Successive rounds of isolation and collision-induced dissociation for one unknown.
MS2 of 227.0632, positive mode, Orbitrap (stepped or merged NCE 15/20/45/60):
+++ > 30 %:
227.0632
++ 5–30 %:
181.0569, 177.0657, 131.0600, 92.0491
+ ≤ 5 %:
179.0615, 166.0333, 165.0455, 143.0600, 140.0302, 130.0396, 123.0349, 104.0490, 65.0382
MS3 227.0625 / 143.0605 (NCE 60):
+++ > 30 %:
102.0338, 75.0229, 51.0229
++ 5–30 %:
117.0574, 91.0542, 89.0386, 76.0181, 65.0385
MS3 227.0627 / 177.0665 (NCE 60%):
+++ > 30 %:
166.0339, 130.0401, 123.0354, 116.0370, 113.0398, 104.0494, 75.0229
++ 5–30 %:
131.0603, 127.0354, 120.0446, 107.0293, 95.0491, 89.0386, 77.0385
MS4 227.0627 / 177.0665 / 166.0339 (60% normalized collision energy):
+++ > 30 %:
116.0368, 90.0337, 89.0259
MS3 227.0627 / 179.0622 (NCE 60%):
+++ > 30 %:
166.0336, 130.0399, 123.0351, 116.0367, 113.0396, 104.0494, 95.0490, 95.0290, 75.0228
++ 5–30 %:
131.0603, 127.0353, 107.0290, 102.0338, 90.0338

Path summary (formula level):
C10H9F2N2O2+, minus CH2F2O2 gives C9H7N2+
C10H9F2N2O2+, minus CF2 gives C9H9N2O2+
{"adduct": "[M+H]+", "formula": "C10H8F2N2O2", "smiles": "Cn1c(C(F)(F)C(=O)O)nc2ccccc21"}
